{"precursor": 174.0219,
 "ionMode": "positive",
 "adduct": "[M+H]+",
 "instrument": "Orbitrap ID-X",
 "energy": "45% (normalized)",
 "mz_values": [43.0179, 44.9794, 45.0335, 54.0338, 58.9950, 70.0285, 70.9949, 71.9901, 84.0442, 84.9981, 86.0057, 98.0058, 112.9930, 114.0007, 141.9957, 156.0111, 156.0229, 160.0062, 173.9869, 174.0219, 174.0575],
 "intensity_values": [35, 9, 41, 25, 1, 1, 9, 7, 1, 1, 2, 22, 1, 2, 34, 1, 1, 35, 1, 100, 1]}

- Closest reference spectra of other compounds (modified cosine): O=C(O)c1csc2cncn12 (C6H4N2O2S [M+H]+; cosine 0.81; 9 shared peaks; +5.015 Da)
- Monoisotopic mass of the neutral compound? 173.0147
- Which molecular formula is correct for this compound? C6H7NO3S
- Determine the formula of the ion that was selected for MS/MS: C6H8NO3S+
- What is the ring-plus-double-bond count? 4
- Compound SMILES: COCc1nc(C(=O)O)cs1
